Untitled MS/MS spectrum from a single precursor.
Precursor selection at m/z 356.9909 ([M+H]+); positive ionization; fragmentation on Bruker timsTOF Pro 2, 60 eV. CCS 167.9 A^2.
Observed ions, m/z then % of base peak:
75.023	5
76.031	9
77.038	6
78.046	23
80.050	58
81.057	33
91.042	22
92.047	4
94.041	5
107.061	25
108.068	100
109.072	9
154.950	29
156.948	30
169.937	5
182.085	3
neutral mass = 355.9830
precursor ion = C13H14BrN2O3S+
formula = C13H13BrN2O3S
smiles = COc1ccc(Br)cc1S(=O)(=O)Nc1ncccc1C
